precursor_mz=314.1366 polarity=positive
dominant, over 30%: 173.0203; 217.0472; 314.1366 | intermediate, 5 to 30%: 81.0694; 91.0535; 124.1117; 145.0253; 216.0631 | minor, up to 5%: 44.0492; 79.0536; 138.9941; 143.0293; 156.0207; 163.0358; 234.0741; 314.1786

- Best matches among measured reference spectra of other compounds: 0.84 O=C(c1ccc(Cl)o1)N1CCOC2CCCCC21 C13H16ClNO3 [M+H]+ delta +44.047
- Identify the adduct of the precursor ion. [M+H]+
- Which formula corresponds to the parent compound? C16H18F3NO2
- Molecular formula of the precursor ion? C16H19F3NO2+
- SMILES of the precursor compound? O=C(c1ccc(C(F)(F)F)cc1)N1CCOC2CCCCC21
- Which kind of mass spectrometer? Orbitrap ID-X
- Energy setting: stepped or merged NCE 20/30/60
